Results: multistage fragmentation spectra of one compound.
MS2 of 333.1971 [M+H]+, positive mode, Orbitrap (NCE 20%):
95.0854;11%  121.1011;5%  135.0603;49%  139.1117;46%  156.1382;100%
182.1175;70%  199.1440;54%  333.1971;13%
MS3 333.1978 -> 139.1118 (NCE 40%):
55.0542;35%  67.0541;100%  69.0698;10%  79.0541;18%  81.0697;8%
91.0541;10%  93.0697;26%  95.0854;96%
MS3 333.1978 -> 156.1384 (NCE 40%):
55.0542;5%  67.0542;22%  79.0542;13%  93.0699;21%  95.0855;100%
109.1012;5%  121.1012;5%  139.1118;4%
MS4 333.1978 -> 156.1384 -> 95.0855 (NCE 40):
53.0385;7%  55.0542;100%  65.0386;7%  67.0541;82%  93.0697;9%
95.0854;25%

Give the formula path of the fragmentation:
C19H26FN2O2+ -(C10H11FN2O)-> C9H15O+
C19H26FN2O2+ -(C10H8FNO)-> C9H18NO+ -(C2H7NO)-> C7H11+
MolecularFormula: C19H25FN2O2
SMILES: O=C(NC1CCc2c(F)cccc21)NC1CCCC12CCOCC2
